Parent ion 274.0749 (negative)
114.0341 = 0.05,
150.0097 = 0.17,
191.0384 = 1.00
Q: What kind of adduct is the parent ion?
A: [M-H]-
Q: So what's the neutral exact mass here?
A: 275.0825
Q: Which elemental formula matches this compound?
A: C14H14ClN3O
Q: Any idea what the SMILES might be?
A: Cc1nn(-c2ccc(Cl)cc2)cc1C(=O)NC1CC1
Q: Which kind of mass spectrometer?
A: Bruker timsTOF Pro 2
Q: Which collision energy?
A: 20/40/60 eV combined
Q: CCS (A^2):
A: 169.8
